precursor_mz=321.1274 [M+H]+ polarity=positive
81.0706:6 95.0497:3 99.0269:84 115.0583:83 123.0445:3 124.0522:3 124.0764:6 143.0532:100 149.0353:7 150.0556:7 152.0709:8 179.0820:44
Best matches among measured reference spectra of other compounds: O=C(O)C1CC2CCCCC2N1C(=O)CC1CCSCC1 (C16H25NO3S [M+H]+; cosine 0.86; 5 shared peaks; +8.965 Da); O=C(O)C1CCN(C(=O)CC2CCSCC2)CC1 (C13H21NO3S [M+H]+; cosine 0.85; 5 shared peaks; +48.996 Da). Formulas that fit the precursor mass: C16H17F5O (+0.5 ppm), C16H20N2O3S (+2.1 ppm), C15H22ClFO4 (+3.3 ppm), C18H21ClO3 (+6.9 ppm); 55 CHNOPSFCl formulas within 10 ppm. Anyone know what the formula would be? C16H20N2O3S. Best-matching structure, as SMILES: COc1ccc(-c2noc(CC3CCSCC3)n2)c(OC)c1. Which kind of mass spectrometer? Bruker timsTOF Pro 2. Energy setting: 20/40/60 eV combined. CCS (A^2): 177.5.
